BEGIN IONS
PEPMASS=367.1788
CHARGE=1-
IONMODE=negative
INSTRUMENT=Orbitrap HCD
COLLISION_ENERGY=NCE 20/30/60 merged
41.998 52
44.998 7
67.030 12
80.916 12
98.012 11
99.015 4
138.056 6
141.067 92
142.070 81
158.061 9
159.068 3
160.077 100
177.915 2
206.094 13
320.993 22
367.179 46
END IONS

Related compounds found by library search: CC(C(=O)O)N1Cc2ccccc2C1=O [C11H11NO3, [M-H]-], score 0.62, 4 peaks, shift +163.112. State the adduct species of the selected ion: [M-H]-. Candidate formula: C20H24N4O3. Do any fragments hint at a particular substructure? 41.998 = cyanate. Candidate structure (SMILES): O=C1CCc2cc(CC(=O)NC3CC(Cn4cccn4)CC3O)ccc2N1.
